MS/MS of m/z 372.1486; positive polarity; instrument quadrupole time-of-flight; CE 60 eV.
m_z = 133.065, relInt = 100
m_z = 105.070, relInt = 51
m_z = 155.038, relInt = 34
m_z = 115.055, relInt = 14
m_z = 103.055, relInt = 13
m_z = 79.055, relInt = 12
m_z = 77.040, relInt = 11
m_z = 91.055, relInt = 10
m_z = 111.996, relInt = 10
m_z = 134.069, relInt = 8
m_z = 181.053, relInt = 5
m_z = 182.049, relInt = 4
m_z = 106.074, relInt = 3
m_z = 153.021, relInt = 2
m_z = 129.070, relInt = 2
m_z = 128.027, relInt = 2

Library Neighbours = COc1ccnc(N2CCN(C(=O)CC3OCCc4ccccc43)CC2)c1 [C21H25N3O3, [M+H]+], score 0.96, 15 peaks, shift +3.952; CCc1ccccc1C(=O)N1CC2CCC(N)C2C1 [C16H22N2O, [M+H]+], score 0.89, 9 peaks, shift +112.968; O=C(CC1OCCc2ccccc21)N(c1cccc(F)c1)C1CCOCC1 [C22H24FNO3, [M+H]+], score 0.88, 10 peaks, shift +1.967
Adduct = [M+H]+
Candidate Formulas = C20H22ClN3O2 (+3.4 ppm), C15H28ClFNO4P (-4.1 ppm), C10H19F6N5O3 (+5.7 ppm); 77 CHNOPSFCl formulas within 10 ppm
Formula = C20H22ClN3O2
Fragments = 155.038 C7H8ClN2+; 133.065 C9H9O+; 115.055 C9H7+; 105.070 C8H9+; 103.055 C8H7+; 91.055 C7H7+; 79.055 C6H7+; 77.040 C6H5+
Diagnostic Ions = 91.055 = benzyl/tropylium, 77.040 = phenyl
Smiles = O=C(CC1OCCc2ccccc21)N1CCN(c2ccc(Cl)cn2)CC1
